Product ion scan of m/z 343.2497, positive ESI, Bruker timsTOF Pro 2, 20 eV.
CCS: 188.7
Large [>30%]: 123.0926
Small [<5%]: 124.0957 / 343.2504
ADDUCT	[M+H]+
FORMULA	C20H30N4O
SMILES	c1(CC)nn(C)cc1CNCC1OCCN(CC)C1c1ccccc1
